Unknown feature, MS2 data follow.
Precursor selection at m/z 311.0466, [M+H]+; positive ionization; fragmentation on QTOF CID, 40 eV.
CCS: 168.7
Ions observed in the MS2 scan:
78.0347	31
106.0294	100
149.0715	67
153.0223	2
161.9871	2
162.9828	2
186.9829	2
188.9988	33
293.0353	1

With [M+H]+ as the ion type, we get M = 311.0466 - 1.0073 = 310.0393.
Mass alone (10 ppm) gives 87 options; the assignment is C13H12Cl2N4O, error +1.6 ppm, RDBE 9.
Major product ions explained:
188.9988 C7H7Cl2N2+, loss of C6H6N2O
149.0715 C8H9N2O+, loss of C5H4Cl2N2
106.0294 C6H4NO+, loss of C7H9Cl2N3
78.0347 C5H4N+, loss of C8H9Cl2N3O
Fragment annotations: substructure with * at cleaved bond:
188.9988 *CCNc1ncc(Cl)cc1Cl
149.0715 *CCNC(=O)c1cccnc1
106.0294 *C(=O)c1cccnc1
78.0347 *c1cccnc1
Spectrum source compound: O=C(NCCNc1ncc(Cl)cc1Cl)c1cccnc1, C13H12Cl2N4O.
